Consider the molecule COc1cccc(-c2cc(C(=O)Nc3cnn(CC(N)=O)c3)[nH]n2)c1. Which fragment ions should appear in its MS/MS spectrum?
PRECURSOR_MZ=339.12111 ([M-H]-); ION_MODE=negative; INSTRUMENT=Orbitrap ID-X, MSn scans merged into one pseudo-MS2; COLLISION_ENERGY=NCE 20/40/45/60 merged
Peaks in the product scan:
[339.12124] 398 (C16H15N6O3-)
[280.08401] 41 (C14H10N5O2-)
[265.06061] 87
[237.07834] 21 (C13H9N4O-)
[237.06560] 26
[183.04385] 23 (C10H5N3O-)
[173.07189] 356 (C10H9N2O-)
[165.04128] 38 (C6H5N4O2-)
[159.05646] 91 (C9H7N2O-)
[158.04849] 867 (C9H6N2O-)
[143.02501] 57
[130.05366] 1000 (C8H6N2-)
[119.05044] 69
[118.02997] 505
[81.03330] 25 (C3H3N3-)
[65.01432] 56 (C3HN2-)
[41.99821] 123 (CNO-)
